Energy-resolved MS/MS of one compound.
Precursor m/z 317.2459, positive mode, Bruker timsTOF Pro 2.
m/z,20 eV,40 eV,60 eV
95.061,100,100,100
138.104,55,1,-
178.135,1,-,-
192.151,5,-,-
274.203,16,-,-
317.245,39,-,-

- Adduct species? [M+H]+
- Which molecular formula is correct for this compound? C17H28N6
- SMILES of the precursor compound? CN(Cc1cnn(C)c1)CC1CCCN(C)C1c1ccnn1C
